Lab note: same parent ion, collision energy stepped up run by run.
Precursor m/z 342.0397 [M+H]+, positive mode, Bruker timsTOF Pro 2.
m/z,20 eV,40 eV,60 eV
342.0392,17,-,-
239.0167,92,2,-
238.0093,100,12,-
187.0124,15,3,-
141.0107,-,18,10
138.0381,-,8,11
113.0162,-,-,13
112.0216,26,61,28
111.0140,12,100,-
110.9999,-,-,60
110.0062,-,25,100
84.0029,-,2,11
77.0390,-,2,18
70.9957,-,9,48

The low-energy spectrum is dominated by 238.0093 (C11H9ClNOS+), the high-energy spectrum by 110.0062 (C5H4NS+).
{"fragments": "238.0093 C11H9ClNOS+, 187.0124 C7H9NOS2+, 141.0107 C7H6ClO+, 113.0162 C6H6Cl+, 112.0216 C5H6NS+, 111.0140 C5H5NS+, 110.9999 C6H4Cl+, 110.0062 C5H4NS+", "formula": "C15H16ClNO2S2", "name": "2-[(4-chlorophenoxy)methyl]-4-(cyclopropylmethanesulfinylmethyl)-1,3-thiazole", "smiles": "O=S(Cc1csc(COc2ccc(Cl)cc2)n1)CC1CC1"}
